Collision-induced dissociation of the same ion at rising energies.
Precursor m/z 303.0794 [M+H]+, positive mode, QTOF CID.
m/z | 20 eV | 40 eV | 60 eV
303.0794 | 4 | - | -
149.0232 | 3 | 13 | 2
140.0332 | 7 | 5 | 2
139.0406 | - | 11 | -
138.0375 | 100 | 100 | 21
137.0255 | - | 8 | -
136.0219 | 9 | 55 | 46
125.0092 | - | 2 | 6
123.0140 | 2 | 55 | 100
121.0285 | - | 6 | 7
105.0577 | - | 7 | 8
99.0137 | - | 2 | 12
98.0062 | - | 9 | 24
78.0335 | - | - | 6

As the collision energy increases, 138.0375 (C7H8NS+) gives way to 123.0140 (C6H5NS+) as the dominant ion.
Which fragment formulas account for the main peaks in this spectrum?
149.0232 C8H5O3+; 138.0375 C7H8NS+; 136.0219 C7H6NS+; 123.0140 C6H5NS+; 99.0137 C4H5NS+; 98.0062 C4H4NS+
What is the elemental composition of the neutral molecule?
C15H14N2O3S
Predicted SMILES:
O=C(O)c1cccc(C(=O)NC(c2nccs2)C2CC2)c1
Q: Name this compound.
3-{[cyclopropyl(1,3-thiazol-2-yl)methyl]carbamoyl}benzoic acid
